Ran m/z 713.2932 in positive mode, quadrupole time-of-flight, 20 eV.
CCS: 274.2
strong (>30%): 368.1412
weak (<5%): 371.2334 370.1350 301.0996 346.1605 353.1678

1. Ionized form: [2M+Na]+
2. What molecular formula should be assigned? C18H23N3O2S
